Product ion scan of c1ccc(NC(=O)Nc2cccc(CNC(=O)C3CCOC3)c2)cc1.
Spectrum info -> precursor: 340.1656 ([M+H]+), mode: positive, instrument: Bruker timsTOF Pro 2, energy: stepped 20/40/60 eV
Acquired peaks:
77.0399	11
93.0584	7
94.0662	26
104.0504	7
106.0661	25
132.0454	100
149.0688	6
180.0818	4
182.0962	4
207.0926	3
210.0793	4
221.1291	15
225.1032	96
242.1295	11
247.1085	33
340.1671	15
Ion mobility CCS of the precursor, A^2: 180.5
